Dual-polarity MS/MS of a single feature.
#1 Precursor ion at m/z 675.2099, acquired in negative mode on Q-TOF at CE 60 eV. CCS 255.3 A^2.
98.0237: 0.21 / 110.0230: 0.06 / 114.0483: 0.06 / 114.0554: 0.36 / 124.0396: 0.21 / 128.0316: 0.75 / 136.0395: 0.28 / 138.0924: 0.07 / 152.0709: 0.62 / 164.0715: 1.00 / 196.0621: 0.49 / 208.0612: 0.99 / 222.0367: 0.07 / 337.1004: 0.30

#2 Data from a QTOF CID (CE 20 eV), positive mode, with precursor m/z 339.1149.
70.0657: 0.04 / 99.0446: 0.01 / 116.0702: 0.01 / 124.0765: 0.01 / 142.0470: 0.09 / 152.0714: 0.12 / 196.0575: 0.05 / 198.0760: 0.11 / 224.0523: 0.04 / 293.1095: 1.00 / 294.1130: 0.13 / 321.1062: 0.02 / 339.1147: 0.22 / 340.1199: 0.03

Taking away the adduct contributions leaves 338.1086 from 675.2099 as [2M-H]-, 338.1076 from 339.1149 as [M+H]+.
Which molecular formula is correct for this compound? C16H16F2N2O4. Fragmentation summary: from the [M+H]+ precursor, 293.1095 C15H15F2N2O2+, 224.0523 C11H8F2NO2+, 198.0760 C9H12NO4+, 196.0575 C10H8F2NO+, 142.0470 C7H6F2N+. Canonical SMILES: O=C(NC1(C(=O)O)CCC1)C1CC(=O)N(c2cc(F)cc(F)c2)C1.
